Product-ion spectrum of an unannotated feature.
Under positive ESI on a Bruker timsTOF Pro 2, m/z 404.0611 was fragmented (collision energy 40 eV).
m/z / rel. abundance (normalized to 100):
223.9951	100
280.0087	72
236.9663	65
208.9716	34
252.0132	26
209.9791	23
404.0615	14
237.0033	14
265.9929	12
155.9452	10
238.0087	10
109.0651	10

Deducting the [M+H]+ adduct from the precursor gives 404.0611 - 1.0073 = 403.0538 Da.
The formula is C18H18BrN3O3 (+1.7 ppm, RDBE 11).
Given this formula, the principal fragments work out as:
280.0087 C11H11BrN3O+, loss of C7H8O2
252.0132 C10H11BrN3+, loss of C8H8O3
236.9663 C9H6BrN2O+, loss of C9H13NO2
209.9791 C8H7BrN2+, loss of C10H12NO3
208.9716 C8H6BrN2+, loss of C10H13NO3
Note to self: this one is C1COCC(c2ccc(C)o2)N1C(=O)c1c(C)nc2ccc(Br)cn12, C18H18BrN3O3.
The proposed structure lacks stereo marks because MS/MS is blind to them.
